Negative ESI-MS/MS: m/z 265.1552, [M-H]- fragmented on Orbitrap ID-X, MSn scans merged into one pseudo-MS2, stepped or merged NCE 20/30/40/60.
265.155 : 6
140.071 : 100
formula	C14H22N2O3
smiles	C1CC2CC1N(C(=O)NC1CCCCC1)C2C(=O)O
